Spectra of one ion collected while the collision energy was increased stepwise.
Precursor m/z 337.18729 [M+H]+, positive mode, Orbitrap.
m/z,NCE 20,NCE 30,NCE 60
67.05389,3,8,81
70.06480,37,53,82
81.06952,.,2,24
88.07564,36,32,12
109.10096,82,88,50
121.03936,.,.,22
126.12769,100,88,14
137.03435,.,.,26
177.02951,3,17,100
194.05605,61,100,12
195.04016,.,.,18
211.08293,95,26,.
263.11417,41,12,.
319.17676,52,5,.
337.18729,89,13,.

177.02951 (C8H5N2O3+) becomes the base peak at high energy, while 126.12769 (C8H16N+) holds that role at low energy.
{"fragments": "319.17676 C16H23N4O3+, 263.11417 C12H15N4O3+, 211.08293 C8H11N4O3+, 194.05605 C8H8N3O3+, 177.02951 C8H5N2O3+, 137.03435 C6H5N2O2+, 126.12769 C8H16N+, 121.03936 C6H5N2O+", "formula": "C16H24N4O4", "smiles": "COc1ncc(NC(=O)NC2CC(C)(C)OC2(C)C)cc1C(N)=O"}
